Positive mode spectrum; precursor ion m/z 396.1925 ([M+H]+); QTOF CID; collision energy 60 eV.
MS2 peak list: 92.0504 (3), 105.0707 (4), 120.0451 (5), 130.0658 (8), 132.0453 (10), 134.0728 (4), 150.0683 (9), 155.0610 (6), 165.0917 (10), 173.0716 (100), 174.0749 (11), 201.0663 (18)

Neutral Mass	395.1845
Fragments	201.0663 C11H9N2O2+, 173.0716 C10H9N2O+, 165.0917 C10H13O2+, 155.0610 C10H7N2+, 130.0658 C9H8N+
Formula	C22H25N3O4
Rdbe	12
Smiles	COc1ccc(CCN(C)C(=O)CCc2nc3ccccc3c(=O)[nH]2)cc1OC
Name	N-[2-(3,4-dimethoxyphenyl)ethyl]-N-methyl-3-(4-oxo-3,4-dihydroquinazolin-2-yl)propanamide
